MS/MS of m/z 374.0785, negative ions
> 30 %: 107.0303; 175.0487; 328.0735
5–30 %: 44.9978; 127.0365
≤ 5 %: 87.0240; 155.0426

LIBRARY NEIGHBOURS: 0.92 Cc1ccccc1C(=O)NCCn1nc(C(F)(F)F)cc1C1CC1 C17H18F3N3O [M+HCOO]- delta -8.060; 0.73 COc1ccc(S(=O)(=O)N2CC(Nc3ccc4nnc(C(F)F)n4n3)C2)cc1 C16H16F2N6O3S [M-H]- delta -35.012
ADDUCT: [M+HCOO]-
FORMULA: C14H14F3N3OS
FRAGMENTS: 328.0735 C14H13F3N3OS-, 175.0487 C7H6F3N2-, 155.0426 C7H5F2N2-
NEUTRAL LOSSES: CH2O2 (formic acid from the adduct) to 328.0735
SMILES: O=C(NCCn1nc(C(F)(F)F)cc1C1CC1)c1ccsc1
INSTRUMENT: Orbitrap ID-X, MSn scans merged into one pseudo-MS2
COLLISION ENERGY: stepped or merged NCE 15/20/40/60
